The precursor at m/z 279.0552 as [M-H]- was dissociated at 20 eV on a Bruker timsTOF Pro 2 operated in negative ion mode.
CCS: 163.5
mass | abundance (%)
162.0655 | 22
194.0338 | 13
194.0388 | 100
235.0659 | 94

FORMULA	C11H12N4O3S
SMILES	Cc1cc(C(=O)NCc2nc(C(=O)O)cs2)n(C)n1
